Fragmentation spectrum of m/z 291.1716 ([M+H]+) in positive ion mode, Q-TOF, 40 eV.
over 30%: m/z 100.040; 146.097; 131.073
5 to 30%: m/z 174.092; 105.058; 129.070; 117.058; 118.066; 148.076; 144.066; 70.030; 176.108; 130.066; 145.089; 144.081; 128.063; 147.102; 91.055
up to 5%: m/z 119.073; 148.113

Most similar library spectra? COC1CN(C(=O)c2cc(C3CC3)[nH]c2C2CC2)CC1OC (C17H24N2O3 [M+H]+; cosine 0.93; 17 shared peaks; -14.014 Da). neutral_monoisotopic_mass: 290.1630. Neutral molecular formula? C16H22N2O3. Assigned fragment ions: 174.092 C11H12NO+, 146.097 C10H12N+, 131.073 C9H9N+, 129.070 C10H9+, 118.066 C8H8N+, 117.058 C8H7N+, 105.058 C7H7N+, 100.040 C4H6NO2+. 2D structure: COC1CN(C(=O)c2cc(C3CC3)[nH]c2C2CC2)CC1O. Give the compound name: rac-(3R,4R)-1-(2,5-dicyclopropyl-1H-pyrrole-3-carbonyl)-4-methoxypyrrolidin-3-ol.
